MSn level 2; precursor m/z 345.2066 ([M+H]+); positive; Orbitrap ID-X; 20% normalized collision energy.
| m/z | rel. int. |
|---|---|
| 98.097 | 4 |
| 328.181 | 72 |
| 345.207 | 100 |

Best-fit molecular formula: C22H24N4. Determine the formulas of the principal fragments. 328.181 C22H22N3+; 98.097 C6H12N+. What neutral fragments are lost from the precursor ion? H3N (ammonia) to 328.181. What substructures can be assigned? primary amine, benzene ring, piperidine. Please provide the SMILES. NCC1CCN(c2cnc(-c3ccccc3)c(-c3ccccc3)n2)CC1. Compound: 1-(5,6-DIPHENYL-2-PYRAZINYL)-4-PIPERIDINEMETHANAMINE.
